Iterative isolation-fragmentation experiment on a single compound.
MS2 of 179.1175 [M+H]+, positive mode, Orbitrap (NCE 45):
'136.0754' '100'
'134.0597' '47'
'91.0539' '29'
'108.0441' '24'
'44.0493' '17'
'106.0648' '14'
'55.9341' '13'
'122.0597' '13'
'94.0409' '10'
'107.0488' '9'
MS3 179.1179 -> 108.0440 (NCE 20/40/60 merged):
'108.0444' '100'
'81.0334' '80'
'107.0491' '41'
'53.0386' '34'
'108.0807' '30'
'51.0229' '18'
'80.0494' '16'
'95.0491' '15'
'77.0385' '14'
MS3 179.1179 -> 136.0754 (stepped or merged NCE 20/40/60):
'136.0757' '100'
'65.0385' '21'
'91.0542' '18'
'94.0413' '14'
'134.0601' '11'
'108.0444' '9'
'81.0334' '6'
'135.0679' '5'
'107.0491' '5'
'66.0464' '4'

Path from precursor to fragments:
C10H15N2O+ -(C4H9N)-> C6H6NO+
C10H15N2O+ -(C2H5N)-> C8H10NO+
- What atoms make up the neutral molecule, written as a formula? C10H14N2O
- In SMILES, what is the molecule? Oc1ccc(N2CCNCC2)cc1
- Proper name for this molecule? 1-(4-Hydroxyphenyl)piperazine
